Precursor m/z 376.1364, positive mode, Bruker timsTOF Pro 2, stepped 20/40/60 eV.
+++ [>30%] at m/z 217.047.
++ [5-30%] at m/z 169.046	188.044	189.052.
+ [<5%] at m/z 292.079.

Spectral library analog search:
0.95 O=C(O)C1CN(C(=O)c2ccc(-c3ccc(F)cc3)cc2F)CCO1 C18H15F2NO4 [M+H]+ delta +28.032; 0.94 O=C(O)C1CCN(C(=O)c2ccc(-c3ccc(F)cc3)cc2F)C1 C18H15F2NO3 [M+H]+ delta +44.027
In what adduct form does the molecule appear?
[M+H]+
What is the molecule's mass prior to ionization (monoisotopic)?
375.1282
Possible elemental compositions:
C13H25ClF2N3O3P (+0.3 ppm), C20H19F2NO4 (+2.4 ppm), C15H17F4N5O2 (-7.2 ppm); 99 CHNOPSFCl formulas within 10 ppm
What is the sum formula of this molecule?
C20H19F2NO4
Ion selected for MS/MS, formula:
C20H20F2NO4+
Hydrogen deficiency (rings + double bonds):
11
Structure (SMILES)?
C1COCCC1N(CC(=O)O)C(=O)c1ccc(-c2ccc(F)cc2)cc1F
